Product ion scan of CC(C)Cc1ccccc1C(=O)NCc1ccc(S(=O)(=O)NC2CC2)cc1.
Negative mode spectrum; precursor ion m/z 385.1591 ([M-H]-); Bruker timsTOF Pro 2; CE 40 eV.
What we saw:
176.1084 100 C11H14NO-
266.1554 94 C18H20NO-
330.1184 62 C18H20NO3S-
265.1489 33 C18H19NO-
385.1603 27 C21H25N2O3S-
196.0434 24 C9H10NO2S-
168.0120 16 C7H6NO2S-
64.9710 8 HO2S-
104.0510 6 C7H6N-
224.1100 5
251.0477 5
224.1060 4
120.0126 3 C3H6NO2S-
223.0555 2
183.0226 2 C7H7N2O2S-
223.0526 2
Collision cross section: 202.5
